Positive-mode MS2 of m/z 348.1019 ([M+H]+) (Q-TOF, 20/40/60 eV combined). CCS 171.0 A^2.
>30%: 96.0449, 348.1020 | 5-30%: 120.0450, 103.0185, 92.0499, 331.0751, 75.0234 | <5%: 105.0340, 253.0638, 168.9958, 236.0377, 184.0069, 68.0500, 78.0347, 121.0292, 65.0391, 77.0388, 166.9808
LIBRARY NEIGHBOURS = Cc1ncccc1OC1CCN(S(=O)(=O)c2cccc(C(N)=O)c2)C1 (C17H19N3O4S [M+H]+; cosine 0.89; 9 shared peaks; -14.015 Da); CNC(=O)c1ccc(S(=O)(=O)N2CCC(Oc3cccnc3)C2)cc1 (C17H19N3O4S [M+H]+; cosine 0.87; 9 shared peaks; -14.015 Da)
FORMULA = C16H17N3O4S
NEUTRAL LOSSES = H3N (ammonia) to 331.0751
DIAGNOSTIC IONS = 105.0340 = benzoyl
SMILES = NC(=O)c1cccc(S(=O)(=O)N2CCC(Oc3cccnc3)C2)c1
